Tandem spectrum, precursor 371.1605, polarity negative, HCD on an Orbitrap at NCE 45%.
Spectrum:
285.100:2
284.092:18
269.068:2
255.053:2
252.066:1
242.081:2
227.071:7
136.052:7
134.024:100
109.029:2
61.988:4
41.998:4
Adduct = [M-H]-
Neutral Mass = 372.1685
Precursor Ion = C20H23N2O5-
Formula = C20H24N2O5
Groups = amide; methoxy; benzene ring
Smiles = COc1cc(C(=O)Nc2cccc(OCC(=O)N(C)C)c2)cc(OC)c1C
